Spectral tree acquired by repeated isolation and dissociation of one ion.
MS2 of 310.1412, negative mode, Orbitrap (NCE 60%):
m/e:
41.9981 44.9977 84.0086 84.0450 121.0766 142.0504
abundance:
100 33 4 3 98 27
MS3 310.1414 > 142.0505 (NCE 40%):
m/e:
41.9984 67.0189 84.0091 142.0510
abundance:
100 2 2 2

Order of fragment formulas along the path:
C14H20N3O5- -(C8H12N2O2)-> C6H8NO3-
How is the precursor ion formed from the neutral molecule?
[M+HCOO]-
Composition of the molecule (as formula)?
C13H19N3O3
2D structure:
Cc1ccc(NC(=O)NC2(CO)CCOC2)c(C)n1
